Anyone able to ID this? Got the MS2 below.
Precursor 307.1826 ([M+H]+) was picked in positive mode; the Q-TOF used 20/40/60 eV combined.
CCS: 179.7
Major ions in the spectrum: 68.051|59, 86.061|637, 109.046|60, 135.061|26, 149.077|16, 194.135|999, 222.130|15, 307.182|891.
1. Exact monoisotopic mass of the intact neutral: 306.1744
2. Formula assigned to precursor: C17H24FN2O2+
3. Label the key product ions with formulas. 194.135 C12H17FN+; 109.046 C7H6F+; 86.061 C4H8NO+
4. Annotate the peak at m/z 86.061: C4H8NO+
5. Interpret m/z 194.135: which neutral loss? C5H7NO2
6. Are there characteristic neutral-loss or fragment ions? 109.046 = fluorobenzyl
7. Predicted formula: C17H23FN2O2
8. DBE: 7
9. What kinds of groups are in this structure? amide; alcohol; secondary amine; benzene ring; piperidine; pyrrolidine; aryl fluoride
10. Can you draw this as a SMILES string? O=C(C1CC(O)CN1)N1CCC(Cc2cccc(F)c2)CC1
